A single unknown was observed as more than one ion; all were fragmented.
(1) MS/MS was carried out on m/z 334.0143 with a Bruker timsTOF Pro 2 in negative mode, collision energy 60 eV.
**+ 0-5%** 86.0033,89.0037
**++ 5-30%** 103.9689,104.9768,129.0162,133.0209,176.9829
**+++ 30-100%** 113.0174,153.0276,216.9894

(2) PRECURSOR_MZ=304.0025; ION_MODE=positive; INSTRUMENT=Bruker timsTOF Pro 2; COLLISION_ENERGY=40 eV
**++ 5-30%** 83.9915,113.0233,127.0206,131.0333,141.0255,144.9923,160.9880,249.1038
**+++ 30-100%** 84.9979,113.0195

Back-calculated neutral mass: 335.0216 from 334.0143 as [M-H]-, 335.0214 from 304.0025 as [M+H-CH3OH]+.
{"formula": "C11H11F2N3O3S2", "fragments": "from the [M+H-CH3OH]+ precursor, 113.0195 C6H3F2+", "smiles": "COC(C)c1nsc(NS(=O)(=O)c2ccc(F)c(F)c2)n1"}
